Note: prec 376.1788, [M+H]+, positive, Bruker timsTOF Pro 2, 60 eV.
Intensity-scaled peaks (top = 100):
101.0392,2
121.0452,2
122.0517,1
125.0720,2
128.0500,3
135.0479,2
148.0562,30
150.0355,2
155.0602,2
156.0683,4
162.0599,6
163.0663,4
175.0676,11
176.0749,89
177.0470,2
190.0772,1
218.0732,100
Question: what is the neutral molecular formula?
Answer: C18H22FN5O3
Question: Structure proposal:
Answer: COCC(=O)N1CCN(C(=O)NCc2ccc(-n3ccnc3)c(F)c2)CC1
